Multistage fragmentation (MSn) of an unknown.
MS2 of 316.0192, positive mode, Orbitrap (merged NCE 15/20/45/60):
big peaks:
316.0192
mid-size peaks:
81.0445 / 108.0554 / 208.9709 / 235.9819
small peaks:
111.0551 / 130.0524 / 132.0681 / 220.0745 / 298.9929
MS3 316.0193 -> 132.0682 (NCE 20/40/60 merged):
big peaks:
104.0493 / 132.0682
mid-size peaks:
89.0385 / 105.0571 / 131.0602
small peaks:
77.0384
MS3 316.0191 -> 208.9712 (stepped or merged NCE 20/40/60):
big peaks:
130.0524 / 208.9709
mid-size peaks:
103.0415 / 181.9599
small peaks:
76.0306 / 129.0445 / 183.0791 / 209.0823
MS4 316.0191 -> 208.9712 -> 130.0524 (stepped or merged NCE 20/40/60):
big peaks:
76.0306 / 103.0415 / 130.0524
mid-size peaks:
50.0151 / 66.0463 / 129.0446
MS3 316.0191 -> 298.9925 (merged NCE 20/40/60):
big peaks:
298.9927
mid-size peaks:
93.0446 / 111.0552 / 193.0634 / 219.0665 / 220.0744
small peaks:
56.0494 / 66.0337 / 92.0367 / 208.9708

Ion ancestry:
C13H11BrN5+ -(C5H5N3)-> C8H6BrN2+ -(Br)-> C8H6N2+
C13H11BrN5+ -(H3N)-> C13H8BrN4+
1. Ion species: [M+H]+
2. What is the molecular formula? C13H10BrN5
3. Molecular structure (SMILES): Brc1ccc2ncnc(NCc3ncccn3)c2c1
